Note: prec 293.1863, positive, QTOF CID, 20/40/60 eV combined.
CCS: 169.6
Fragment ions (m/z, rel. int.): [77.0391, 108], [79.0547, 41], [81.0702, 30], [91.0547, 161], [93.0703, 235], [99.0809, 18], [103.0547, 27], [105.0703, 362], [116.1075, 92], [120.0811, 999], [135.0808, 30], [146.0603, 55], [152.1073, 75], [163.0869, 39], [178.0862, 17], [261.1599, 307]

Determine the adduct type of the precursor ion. [M+H]+
Which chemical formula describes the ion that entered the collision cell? C16H25N2O3+
Product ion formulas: 261.1599 C15H21N2O2+; 120.0811 C8H10N+; 105.0703 C8H9+
Which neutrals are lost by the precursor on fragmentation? CH4O (methanol) to 261.1599
Identify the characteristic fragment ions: 91.0547 = benzyl/tropylium, 77.0391 = phenyl
Elemental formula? C16H24N2O3
Molecular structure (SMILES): COCc1ccccc1CNC(=O)NC1CCOC(C)C1
